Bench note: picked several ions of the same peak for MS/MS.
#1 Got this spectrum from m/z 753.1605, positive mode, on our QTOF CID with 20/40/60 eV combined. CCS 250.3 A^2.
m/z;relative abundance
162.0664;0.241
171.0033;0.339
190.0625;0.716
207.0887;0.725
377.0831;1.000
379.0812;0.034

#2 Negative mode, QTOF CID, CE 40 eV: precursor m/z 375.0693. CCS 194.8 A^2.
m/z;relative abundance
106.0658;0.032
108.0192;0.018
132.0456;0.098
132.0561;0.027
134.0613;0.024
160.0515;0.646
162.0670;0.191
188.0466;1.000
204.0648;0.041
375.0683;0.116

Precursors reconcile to 376.0766 from 753.1605 as [2M+H]+; 376.0766 from 375.0693 as [M-H]-.
Q: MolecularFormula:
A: C17H17ClN4O2S
Q: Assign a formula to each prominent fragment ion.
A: from the [M-H]- precursor, 188.0466 C9H6N3O2-, 162.0670 C8H8N3O-, 160.0515 C8H6N3O-
Q: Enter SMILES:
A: Cc1[nH]c2ccnn2c(=O)c1CC(=O)NC1CCCc2sc(Cl)cc21
